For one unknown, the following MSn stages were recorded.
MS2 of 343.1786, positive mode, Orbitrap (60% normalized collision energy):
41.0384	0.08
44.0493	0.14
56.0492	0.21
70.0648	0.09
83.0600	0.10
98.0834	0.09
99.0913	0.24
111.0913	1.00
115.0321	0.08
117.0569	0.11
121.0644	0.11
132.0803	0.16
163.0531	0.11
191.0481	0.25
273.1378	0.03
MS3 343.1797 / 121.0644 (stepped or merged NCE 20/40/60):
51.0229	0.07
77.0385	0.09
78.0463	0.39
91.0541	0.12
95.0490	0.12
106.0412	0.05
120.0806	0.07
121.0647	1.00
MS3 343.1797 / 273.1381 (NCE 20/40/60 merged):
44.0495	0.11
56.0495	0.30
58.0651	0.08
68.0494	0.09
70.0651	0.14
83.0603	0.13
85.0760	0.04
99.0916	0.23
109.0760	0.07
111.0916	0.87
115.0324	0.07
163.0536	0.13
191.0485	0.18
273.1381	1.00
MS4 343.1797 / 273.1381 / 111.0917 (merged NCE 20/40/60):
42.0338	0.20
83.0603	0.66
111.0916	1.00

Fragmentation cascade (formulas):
C15H27N4O3S+, minus C7H18N4O2S gives C8H9O+
C15H27N4O3S+, minus C4H6O gives C11H21N4O2S+, minus C5H10N2O2S gives C6H11N2+
{"adduct": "[M+H]+", "formula": "C15H26N4O3S", "smiles": "CCn1cc(S(=O)(=O)N2CCCN(C(=O)C(C)C)CC2)nc1C"}
